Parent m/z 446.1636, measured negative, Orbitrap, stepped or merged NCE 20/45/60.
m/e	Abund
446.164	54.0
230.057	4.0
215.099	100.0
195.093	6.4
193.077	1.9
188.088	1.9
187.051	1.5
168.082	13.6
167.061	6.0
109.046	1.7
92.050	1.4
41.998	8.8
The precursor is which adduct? [M-H]-
Identify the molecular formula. C24H22FN5O3
Enter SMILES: Cc1ccc(-n2nc(C(=O)Nc3cccc(C4(C)NC(=O)NC4=O)c3)c3c2CCC3)c(F)c1
